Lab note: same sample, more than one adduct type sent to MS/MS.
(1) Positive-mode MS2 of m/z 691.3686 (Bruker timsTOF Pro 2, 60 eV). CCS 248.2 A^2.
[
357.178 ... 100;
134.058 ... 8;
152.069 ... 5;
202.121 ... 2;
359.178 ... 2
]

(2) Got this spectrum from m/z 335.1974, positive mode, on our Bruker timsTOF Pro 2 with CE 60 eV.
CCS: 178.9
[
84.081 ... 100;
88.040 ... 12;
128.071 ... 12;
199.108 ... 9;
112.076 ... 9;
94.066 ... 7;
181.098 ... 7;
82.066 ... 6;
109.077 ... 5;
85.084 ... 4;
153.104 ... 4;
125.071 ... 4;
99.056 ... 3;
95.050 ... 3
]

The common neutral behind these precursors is 334.1897 from 691.3686 as [2M+Na]+, 334.1901 from 335.1974 as [M+H]+.
Which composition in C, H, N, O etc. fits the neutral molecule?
C18H26N2O4
For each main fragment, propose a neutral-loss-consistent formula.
from the [2M+Na]+ precursor, 357.178 C18H26N2NaO4+, 152.069 C6H11NNaO2+, 134.058 C6H9NNaO+
Propose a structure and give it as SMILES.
CC(C)c1ccccc1OCCNC(=O)N1CCCC(C(=O)O)C1
